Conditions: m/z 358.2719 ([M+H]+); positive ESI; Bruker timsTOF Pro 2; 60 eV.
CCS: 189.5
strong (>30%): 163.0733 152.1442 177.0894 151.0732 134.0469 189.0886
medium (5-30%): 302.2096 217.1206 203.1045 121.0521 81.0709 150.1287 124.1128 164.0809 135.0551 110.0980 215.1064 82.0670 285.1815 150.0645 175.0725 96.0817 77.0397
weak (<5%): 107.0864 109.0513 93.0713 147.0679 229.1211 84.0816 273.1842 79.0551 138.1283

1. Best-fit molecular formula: C19H31N7
2. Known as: 6-{[3,3'-bipiperidin]-1-yl}-1-tert-butyl-1H-pyrazolo[3,4-d]pyrimidin-4-amine
3. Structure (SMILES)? C1CCN(c2nc(N)c3cnn(C(C)(C)C)c3n2)CC1C1CCCNC1
